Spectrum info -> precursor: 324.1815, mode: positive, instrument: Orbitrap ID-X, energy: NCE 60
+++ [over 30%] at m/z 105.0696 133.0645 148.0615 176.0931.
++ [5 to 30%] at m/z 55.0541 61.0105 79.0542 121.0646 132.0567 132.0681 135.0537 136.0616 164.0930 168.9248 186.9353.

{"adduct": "[M+H]+", "formula": "C18H21N5O", "precursor_ion": "C18H22N5O+", "fragments": "176.0931 C8H10N5+; 148.0615 C6H6N5+; 136.0616 C5H6N5+; 135.0537 C5H5N5+; 133.0645 C9H9O+; 121.0646 C8H9O+; 105.0696 C8H9+; 79.0542 C6H7+"}
